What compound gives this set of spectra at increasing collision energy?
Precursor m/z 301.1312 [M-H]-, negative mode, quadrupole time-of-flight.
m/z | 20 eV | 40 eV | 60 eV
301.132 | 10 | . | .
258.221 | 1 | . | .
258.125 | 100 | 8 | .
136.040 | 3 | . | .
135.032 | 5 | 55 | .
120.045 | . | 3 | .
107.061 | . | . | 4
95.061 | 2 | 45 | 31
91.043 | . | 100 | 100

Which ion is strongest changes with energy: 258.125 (C14H16N3O2-) at the low end, 91.043 (C6H5N-) at the high end.
- Identify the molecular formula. C15H18N4O3
- Structural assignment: c1cc(C(=O)OCCn2nc(C)cc2C)ccc1NC(N)=O
